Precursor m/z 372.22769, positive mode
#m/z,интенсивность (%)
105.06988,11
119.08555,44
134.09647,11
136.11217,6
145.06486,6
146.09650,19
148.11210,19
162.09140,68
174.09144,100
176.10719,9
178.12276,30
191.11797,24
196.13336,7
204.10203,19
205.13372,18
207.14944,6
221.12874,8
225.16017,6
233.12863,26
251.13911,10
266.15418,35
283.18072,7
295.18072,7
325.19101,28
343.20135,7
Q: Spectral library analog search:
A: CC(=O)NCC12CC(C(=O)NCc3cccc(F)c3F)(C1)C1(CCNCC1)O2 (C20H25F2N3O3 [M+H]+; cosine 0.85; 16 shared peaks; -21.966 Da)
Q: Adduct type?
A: [M+H]+
Q: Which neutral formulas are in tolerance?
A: C17H33F3NO2P (+0.8 ppm), C21H29N3O3 (-1.3 ppm), C14H35ClN5O2P (-3.4 ppm); 20 CHNOPSFCl formulas within 5 ppm
Q: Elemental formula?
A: C21H29N3O3
Q: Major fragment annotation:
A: 266.15418 C18H20NO+, 174.09144 C11H12NO+, 162.09140 C10H12NO+
Q: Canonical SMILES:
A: CC(=O)NCC12CC(C(=O)NCCc3ccccc3)(C1)C1(CCNCC1)O2
Q: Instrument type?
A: Orbitrap ID-X
Q: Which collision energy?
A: NCE 30%
